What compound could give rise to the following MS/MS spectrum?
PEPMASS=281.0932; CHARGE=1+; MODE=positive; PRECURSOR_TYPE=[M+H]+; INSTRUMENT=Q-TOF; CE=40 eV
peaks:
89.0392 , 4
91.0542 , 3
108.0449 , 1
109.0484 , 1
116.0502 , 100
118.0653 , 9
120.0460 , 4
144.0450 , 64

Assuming [M+H]+, what neutral mass results? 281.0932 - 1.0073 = 280.0859 Da.
How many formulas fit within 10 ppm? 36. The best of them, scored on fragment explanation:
C13H13FN2O4 0.0 ppm, 100%
C7H14FN6O3P +3.6 ppm, 100%
C16H12N2O3 +4.0 ppm, 99%
C11H10F2N6O -8.9 ppm, 100%
The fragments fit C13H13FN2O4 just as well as C16H12N2O3, but the true formula is C16H12N2O3 (+4.0 ppm, RDBE 12).
Assigned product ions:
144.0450 C9H6NO+, loss of C7H7NO2
120.0460 C7H6NO+, loss of C9H7NO2
118.0653 C8H8N+, loss of C8H5NO3
116.0502 C8H6N+, loss of C8H7NO3
89.0392 C7H5+, loss of C9H8N2O3
Structural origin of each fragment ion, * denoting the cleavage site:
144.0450 *C(=O)c1cccc2cc[nH]c12
118.0653 *c1cccc2cc[nH]c12
116.0502 *c1cccc2cc[nH]c12
Identity: 4-(1H-indole-7-amido)benzoic acid, C16H12N2O3, structure O=C(O)c1ccc(NC(=O)c2cccc3cc[nH]c23)cc1.
